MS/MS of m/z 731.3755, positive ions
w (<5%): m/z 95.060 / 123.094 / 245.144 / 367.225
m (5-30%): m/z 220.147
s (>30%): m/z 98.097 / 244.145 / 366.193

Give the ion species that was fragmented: [2M+H]+. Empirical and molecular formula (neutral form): C20H23N5O2. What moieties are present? amide, benzene ring, pyrazole. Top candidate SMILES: Cn1cc(CC(=O)N2CCCCCC2c2noc(-c3ccccc3)n2)cn1. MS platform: Bruker timsTOF Pro 2. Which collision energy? 20/40/60 eV combined. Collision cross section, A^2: 275.1.
